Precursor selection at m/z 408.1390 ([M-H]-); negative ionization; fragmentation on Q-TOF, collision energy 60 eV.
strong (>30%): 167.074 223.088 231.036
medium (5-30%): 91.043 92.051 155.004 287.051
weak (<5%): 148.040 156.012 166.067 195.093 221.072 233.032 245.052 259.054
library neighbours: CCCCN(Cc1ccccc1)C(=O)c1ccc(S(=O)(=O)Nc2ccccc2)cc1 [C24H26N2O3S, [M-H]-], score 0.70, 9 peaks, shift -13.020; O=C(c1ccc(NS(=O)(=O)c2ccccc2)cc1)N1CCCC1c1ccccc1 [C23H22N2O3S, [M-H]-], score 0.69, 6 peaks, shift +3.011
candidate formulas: C22H23N3O3S (+0.6 ppm), C11H24Cl2F3N9 (-5.1 ppm), C19H33Cl2NS2 (+7.6 ppm), C10H29ClN7O4PS (+8.5 ppm); 151 CHNOPSFCl formulas within 10 ppm
formula: C22H23N3O3S
fragments: 231.036 C12H9NO2S-, 155.004 C6H5NO2S-, 92.051 C6H6N-, 91.043 C6H5N-
smiles: CC(C)(CNC(=O)c1ccc(S(=O)(=O)Nc2ccccc2)cc1)c1ccncc1
